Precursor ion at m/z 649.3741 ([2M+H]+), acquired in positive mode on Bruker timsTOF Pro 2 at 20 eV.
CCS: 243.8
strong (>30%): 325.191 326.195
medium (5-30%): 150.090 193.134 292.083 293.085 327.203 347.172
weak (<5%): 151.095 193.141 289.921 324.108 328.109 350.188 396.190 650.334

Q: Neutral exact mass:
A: 324.1838
Q: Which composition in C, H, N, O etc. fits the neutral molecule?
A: C20H24N2O2
Q: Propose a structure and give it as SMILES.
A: Cc1ccc(CCNC(=O)NC2c3ccccc3CC2O)c(C)c1
